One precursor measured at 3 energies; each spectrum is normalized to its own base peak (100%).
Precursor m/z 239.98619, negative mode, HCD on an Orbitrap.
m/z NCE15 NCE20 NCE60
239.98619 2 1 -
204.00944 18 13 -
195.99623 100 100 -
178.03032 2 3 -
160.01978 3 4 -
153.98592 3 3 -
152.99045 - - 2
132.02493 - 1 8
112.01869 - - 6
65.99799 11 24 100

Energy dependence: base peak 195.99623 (C9H4ClFNO-) at low CE -> 65.99799 (C3NO-) at high CE.
Adduct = [M-H]-
Formula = C10H5ClFNO3
Smiles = O=C(O)c1cnoc1-c1ccc(F)cc1Cl
